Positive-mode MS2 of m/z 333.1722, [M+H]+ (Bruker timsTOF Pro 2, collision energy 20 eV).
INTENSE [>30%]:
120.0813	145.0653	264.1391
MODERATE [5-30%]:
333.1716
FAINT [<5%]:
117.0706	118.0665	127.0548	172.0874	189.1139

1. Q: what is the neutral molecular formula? C20H20N4O
2. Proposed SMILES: O=C(NCc1ccccc1Cn1cncn1)C1CC1c1ccccc1
